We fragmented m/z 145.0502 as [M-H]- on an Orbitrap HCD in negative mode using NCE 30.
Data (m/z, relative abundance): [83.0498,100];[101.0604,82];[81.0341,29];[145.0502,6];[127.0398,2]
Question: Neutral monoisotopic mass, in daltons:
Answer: 146.0579
Question: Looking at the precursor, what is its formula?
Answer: C6H9O4-
Question: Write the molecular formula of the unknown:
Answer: C6H10O4
Question: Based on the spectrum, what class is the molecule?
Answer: Fatty Acyls / Fatty acids and conjugates
Question: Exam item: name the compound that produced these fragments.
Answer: adipic acid
Question: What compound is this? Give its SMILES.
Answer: O=C(O)CCCCC(=O)O
